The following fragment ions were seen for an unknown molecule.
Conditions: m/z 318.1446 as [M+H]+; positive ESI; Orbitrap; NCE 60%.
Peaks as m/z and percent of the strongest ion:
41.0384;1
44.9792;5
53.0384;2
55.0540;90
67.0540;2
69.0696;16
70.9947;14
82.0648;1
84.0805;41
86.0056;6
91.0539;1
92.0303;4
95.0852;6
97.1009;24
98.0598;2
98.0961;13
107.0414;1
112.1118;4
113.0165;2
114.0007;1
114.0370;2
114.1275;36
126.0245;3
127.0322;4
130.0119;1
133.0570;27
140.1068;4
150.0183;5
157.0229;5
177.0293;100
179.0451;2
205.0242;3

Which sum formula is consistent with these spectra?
C14H21F2N3OS
Top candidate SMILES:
FC(F)CNc1nc(CC(=O)N2CCCC(C)C2C)cs1
Proper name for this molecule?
2-{2-[(2,2-difluoroethyl)amino]-1,3-thiazol-4-yl}-1-(2,3-dimethylpiperidin-1-yl)ethan-1-one
